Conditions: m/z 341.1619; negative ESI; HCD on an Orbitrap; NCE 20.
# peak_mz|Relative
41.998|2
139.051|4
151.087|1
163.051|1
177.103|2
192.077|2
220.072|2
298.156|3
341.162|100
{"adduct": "[M-H]-", "candidate_formulas": "C18H22N4O3 (0.0 ppm), C14H27FO8 (+0.5 ppm), C16H24F2N4S (+0.6 ppm); 25 CHNOPSFCl formulas within 5 ppm", "formula": "C18H22N4O3", "smiles": "O=c1cc(C2CCN(CC(=O)Nc3cc(C)cc(C)c3)C2)[nH]c(=O)[nH]1"}
